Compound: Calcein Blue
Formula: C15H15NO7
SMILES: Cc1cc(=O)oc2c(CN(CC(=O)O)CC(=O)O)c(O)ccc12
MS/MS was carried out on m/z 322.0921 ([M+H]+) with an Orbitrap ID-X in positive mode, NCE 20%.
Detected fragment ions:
134.0447 (100, C4H8NO4+), 88.0391 (40, C3H6NO2+), 189.0549 (28, C11H9O3+), 60.0442 (4, C2H6NO+)
